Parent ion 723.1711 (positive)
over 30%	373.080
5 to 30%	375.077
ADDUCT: [2M+Na]+
FORMULA: C17H16F2N2O2S
INSTRUMENT: Bruker timsTOF Pro 2
COLLISION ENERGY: 20/40/60 eV combined
CCS: 249.7
